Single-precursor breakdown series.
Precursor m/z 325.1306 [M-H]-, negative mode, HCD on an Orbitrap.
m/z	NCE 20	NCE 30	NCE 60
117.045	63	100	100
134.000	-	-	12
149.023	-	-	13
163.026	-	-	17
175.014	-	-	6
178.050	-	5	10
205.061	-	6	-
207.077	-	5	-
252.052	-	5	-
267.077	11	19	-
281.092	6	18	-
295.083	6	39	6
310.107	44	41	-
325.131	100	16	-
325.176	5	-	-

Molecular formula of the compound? C17H18N4O3
Which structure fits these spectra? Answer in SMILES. n1(-c2ccccc2)nnc(-c2cc(OC)c(OC)c(OC)c2)c1N
